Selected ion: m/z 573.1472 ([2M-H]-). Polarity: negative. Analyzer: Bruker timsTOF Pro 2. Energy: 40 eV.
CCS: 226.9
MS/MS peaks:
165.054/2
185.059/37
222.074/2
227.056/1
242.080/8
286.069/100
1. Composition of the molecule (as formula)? C13H12F3NO3
2. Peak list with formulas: 286.069 C13H11F3NO3-; 242.080 C12H11F3NO-; 185.059 C10H8F3-
3. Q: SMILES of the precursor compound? CN1C(=O)CC(C(=O)O)C1c1ccc(C(F)(F)F)cc1
